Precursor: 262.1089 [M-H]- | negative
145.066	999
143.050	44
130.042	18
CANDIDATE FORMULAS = C14H17NO4 (+1.6 ppm), C15H13N5 (-3.5 ppm), C8H18N5O3P (+5.5 ppm), C9H17F4NO3 (+6.5 ppm); 14 CHNOPSFCl formulas within 10 ppm
FORMULA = C14H17NO4
FRAGMENTS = 145.066 C10H9O-, 143.050 C10H7O-
SMILES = COc1ccc(C2C(C(=O)O)CCC(=O)N2C)cc1
NAME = 2-(4-methoxyphenyl)-1-methyl-6-oxopiperidine-3-carboxylic acid
INSTRUMENT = Bruker timsTOF Pro 2
COLLISION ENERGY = 40 eV
CCS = 176.7
